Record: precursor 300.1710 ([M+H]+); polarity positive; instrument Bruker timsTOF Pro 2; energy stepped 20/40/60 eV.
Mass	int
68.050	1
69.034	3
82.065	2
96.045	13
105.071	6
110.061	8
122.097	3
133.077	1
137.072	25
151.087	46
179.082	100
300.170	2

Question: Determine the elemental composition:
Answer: C17H21N3O2
Question: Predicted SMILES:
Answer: Cc1nc(C)c(CCC(=O)NCCc2ccccc2)c(=O)[nH]1
